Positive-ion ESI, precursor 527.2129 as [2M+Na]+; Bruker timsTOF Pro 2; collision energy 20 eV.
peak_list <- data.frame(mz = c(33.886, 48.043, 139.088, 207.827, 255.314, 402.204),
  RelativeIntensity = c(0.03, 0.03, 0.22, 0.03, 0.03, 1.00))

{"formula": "C12H16N2O4", "smiles": "Cc1ocnc1C(=O)N(CCC(=O)O)CC1CC1"}
